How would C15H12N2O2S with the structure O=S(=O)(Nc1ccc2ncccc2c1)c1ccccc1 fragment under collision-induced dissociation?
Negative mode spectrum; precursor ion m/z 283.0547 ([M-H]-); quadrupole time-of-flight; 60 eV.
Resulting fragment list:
mz,intensity
77.0394,39
92.0500,30
93.0345,143
116.0499,84
141.0461,999
143.0620,910
215.0612,31
217.0774,404
Ion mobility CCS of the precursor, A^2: 163.2
